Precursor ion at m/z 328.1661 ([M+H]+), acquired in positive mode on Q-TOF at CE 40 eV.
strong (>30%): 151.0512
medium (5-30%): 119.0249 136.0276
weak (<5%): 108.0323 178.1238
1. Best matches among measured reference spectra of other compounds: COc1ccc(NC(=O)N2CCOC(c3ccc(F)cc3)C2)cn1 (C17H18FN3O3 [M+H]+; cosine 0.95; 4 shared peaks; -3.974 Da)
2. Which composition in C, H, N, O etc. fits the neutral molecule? C18H21N3O3
3. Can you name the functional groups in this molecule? phenol; methoxy; urea; benzene ring; pyridine; piperidine
4. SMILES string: COc1ccc(NC(=O)N2CCC(c3ccc(O)cc3)CC2)cn1
5. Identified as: 4-(4-hydroxyphenyl)-N-(6-methoxypyridin-3-yl)piperidine-1-carboxamide
